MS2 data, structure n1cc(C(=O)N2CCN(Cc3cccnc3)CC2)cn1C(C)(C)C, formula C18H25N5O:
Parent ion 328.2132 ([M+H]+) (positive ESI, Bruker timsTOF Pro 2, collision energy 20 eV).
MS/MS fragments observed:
- 94.0653 27
- 95.0243 37
- 151.0871 100
- 178.1337 3
- 235.1559 14
- 272.1510 23
- 328.2139 43
